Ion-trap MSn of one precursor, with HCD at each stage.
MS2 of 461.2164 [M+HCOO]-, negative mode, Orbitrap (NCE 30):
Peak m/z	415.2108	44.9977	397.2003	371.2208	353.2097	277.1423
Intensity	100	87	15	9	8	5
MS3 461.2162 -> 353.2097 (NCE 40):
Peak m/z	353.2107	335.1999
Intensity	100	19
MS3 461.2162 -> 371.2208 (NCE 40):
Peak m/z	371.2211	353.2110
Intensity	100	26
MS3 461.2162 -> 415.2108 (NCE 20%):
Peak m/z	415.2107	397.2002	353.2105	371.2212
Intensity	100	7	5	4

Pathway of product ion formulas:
C25H33O8- -(C2H4O5)-> C23H29O3-
C25H33O8- -(C2H2O4)-> C23H31O4-
C25H33O8- -(CH2O2)-> C24H31O6-
Write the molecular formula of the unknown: C24H32O6
Class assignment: Lipids and lipid-like molecules > Steroids and steroid derivatives > Steroid lactones
Translate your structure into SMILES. CC12CCC(O)CC1CCC1C2C(O)C(=O)C2(C)C(c3ccc(=O)oc3)CCC12O
Chemical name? Arenobufagin
